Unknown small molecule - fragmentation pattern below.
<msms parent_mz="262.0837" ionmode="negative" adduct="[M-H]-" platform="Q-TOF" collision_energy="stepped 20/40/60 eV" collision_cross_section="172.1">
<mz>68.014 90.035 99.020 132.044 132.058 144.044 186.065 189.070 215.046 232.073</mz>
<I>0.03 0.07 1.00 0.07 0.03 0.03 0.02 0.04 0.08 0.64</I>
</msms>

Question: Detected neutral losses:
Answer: CH2O (formaldehyde) to 232.073
Question: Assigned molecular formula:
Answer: C12H13N3O4
Question: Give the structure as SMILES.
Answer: Cc1ccc2oc(C(=O)NC(CO)C(N)=O)cc2n1
